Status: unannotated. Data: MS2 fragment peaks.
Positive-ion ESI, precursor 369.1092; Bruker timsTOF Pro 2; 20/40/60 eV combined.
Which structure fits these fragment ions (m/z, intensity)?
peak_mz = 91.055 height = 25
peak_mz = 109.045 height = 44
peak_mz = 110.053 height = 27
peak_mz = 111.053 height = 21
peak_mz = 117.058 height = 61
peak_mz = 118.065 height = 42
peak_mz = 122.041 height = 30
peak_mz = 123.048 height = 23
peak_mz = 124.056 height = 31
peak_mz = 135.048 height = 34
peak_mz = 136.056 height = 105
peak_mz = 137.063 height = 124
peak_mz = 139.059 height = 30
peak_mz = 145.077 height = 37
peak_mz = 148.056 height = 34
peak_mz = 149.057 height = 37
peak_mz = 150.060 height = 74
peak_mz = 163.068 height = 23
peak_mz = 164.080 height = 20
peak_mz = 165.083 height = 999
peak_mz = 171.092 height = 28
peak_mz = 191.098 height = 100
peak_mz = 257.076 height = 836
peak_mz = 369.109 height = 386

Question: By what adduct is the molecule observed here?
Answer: [M+H]+
Question: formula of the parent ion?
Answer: C17H19F2N2O3S+
Question: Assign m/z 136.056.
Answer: C8H7FN+
Question: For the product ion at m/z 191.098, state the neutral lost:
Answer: C6H7FO3S
Question: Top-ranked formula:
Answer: C17H18F2N2O3S
Question: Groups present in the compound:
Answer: aniline nitrogen, sulfonamide, benzene ring, aryl fluoride
Question: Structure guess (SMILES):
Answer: O=S1(=O)CCCN1c1ccc(F)c(NCCOc2ccccc2F)c1
